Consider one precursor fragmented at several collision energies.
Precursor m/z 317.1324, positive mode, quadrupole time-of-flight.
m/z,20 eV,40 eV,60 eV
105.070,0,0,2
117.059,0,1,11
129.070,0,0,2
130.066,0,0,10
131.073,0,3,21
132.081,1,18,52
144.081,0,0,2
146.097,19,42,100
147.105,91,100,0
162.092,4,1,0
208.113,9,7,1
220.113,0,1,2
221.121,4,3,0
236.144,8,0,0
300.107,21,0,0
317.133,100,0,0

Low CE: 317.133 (C17H21N2O2S+) most intense. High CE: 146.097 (C10H12N+) most intense.
1. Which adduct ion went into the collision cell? [M+H]+
2. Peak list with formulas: 300.107 C17H18NO2S+; 147.105 C10H13N+; 146.097 C10H12N+; 132.081 C9H10N+; 131.073 C9H9N+; 117.059 C8H7N+
3. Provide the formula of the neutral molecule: C17H20N2O2S
4. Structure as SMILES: Cc1ccc2c(c1)N(Cc1ccccc1S(N)(=O)=O)CCC2
